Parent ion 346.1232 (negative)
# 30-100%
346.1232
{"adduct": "[M-H]-", "formula": "C17H21N3O3S", "precursor_ion": "C17H20N3O3S-", "instrument": "Orbitrap ID-X", "collision_energy": "20% (normalized)"}
